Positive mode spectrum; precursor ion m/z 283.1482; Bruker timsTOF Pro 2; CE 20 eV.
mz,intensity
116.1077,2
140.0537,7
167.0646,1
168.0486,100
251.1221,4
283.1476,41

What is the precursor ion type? [M+H]+
What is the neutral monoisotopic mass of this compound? 282.1402
Determine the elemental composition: C14H22N2O2S
What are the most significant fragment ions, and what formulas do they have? 251.1221 C13H19N2OS+; 168.0486 C8H10NOS+; 140.0537 C7H10NS+
IHD? 5
Any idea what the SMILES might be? COCC1CCC1NC(=O)CCCc1csc(C)n1
